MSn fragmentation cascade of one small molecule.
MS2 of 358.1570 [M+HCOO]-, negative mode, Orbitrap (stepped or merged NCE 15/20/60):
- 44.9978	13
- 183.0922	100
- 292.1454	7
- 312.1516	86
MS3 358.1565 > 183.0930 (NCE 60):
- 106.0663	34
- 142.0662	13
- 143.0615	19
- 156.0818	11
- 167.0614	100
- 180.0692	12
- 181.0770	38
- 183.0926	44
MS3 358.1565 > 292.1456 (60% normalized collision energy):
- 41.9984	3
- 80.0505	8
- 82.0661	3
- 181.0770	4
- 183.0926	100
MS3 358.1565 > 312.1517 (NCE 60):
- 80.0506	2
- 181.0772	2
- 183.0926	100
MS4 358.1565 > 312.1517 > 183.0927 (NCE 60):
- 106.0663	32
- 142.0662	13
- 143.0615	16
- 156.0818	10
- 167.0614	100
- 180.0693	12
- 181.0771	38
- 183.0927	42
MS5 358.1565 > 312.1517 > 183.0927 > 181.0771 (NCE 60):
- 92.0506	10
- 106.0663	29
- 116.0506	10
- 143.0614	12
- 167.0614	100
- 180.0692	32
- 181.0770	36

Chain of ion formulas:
C19H21FN3O3- -(C7H10FNO3)-> C12H11N2-
C19H21FN3O3- -(CH3FO2)-> C18H18N3O-
C19H21FN3O3- -(CH2O2)-> C18H19FN3O- -(C6H8FNO)-> C12H11N2- -(H2)-> C12H9N2-
Which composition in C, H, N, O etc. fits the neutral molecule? C18H20FN3O. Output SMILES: Cc1cc(NC(=O)NC2CC(C)(F)C2)ccc1-c1ccncc1.
